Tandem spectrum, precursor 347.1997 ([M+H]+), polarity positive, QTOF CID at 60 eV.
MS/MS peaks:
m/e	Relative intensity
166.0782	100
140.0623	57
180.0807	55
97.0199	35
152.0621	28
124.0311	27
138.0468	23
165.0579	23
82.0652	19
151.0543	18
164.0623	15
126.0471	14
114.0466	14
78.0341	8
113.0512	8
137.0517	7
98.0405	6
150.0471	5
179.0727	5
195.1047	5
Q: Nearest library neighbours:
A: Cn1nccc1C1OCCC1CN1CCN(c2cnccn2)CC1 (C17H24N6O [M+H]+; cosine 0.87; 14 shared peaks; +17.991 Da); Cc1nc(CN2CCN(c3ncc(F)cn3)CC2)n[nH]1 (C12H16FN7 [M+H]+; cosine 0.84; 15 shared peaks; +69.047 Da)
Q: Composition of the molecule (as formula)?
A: C17H23FN6O
Q: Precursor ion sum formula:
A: C17H24FN6O+
Q: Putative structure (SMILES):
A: C1CN(c2ncc(F)cn2)CCN1CC1CCOC1c1ccnn1C
